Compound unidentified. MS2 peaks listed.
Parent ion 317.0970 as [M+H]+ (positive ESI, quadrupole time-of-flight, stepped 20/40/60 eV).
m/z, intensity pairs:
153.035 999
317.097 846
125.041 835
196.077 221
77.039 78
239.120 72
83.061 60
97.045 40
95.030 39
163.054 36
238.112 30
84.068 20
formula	C13H17FN2O4S
groups	carboxylic acid, tertiary amine, sulfonamide, benzene ring, piperazine, aryl fluoride
smiles	CS(=O)(=O)N1CCN(Cc2ccc(C(=O)O)cc2F)CC1
